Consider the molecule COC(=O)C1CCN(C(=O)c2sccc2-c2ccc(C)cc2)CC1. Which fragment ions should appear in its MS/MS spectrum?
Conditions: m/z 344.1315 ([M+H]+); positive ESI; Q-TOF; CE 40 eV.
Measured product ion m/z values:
strong (>30%): 173.0431 201.0377
medium (5-30%): 129.0708
weak (<5%): 128.0630 172.0350
